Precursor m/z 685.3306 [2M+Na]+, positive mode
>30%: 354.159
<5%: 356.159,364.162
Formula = C18H22FN3O2
Fragments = 354.159 C18H22FN3NaO2+
Instrument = Bruker timsTOF Pro 2
Collision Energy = 20/40/60 eV combined
Ccs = 262.9
